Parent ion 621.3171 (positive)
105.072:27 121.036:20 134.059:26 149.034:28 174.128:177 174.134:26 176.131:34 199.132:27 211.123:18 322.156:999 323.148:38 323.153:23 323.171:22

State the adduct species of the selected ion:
[2M+Na]+
Empirical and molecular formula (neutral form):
C17H21N3O2
Which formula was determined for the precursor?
C34H42N6NaO4+
Can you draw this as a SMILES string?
Cc1cc(NC(=O)CN2CCCC2Cc2ccccc2)no1
MS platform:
Bruker timsTOF Pro 2
Which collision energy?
60 eV
Collision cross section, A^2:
257.9
